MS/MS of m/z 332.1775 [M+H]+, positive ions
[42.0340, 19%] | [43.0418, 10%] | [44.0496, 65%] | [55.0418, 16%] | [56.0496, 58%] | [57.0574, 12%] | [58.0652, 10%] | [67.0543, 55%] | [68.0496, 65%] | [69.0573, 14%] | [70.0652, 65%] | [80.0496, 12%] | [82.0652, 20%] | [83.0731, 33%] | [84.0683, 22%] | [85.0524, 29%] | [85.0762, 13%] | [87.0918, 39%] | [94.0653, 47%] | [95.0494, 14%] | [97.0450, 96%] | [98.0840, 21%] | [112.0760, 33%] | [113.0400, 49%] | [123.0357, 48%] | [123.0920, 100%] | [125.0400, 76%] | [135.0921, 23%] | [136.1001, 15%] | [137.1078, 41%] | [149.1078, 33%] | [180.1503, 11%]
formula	C18H22FN3O2
smiles	C(Oc1ccc(F)cc1)C(=O)N1CCN(C2CCC(C#N)C2)CC1
instrument	Orbitrap ID-X
collision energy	60% (normalized)
